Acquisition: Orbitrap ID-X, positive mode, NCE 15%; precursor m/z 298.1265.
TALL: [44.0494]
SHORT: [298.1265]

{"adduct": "[M+H]+", "formula": "C18H19NOS", "fragments": "44.0494 C2H6N+", "class": "Benzenoids > Naphthalenes", "groups": "secondary amine; benzene ring; thiophene", "name": "duloxetine", "smiles": "CNCCC(Oc1cccc2ccccc12)c1cccs1"}
